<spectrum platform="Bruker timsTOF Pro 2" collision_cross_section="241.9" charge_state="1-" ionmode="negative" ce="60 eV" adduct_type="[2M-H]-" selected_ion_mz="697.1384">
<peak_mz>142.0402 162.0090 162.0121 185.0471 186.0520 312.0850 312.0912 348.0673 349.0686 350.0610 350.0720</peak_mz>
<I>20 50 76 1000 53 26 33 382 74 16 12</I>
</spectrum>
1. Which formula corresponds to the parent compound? C18H12ClN5O
2. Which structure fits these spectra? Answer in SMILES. O=C(Nc1cccc(-c2nnc[nH]2)c1)c1ccc(Cl)c2cccnc12
